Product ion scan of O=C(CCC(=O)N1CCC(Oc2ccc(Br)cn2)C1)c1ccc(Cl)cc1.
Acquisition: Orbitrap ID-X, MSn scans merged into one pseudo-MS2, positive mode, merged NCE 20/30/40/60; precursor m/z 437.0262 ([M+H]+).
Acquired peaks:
DOMINANT: [138.9944 [C7H4ClO+]	195.0206 [C10H8ClO2+]	139.0055	167.0258 [C9H8ClO+]	75.0228 [C6H3+]]
INTERMEDIATE: [243.0127 [C9H12BrN2O+]	129.0100	70.0650 [C4H8N+]	264.0786 [C14H15ClNO2+]	437.0258 [C19H19BrClN2O3+]	149.0152 [C9H6Cl+]	110.9995 [C6H4Cl+]	173.9549 [C5H5BrNO+]]
MINOR: [103.0541 [C8H7+]	93.0333 [C6H5O+]	225.9862 [C9H9BrNO+]]
